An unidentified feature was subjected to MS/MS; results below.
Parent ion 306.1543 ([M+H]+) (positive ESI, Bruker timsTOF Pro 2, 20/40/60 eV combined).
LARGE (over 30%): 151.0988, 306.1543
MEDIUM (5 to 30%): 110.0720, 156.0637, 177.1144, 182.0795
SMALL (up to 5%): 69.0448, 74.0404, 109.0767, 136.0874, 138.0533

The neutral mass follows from [M+H]+ as 306.1543 - 1.0073 = 305.1470 Da.
Taking C12H18F3N5O from the 20 candidates at 10 ppm (+2.2 ppm error, RDBE 5).
MS2 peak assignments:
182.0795 C7H11F3NO+, loss of C5H8N4
156.0637 C5H9F3NO+, loss of C7H10N4
138.0533 C5H7F3N+, loss of C7H12N4O
Bond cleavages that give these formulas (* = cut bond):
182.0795 *CCN(CC*)CC(O)C(F)(F)F
Pretty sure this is 3-[4-(5,6-dimethyl-1,2,4-triazin-3-yl)piperazin-1-yl]-1,1,1-trifluoropropan-2-ol, C12H18F3N5O, SMILES Cc1nnc(N2CCN(CC(O)C(F)(F)F)CC2)nc1C.
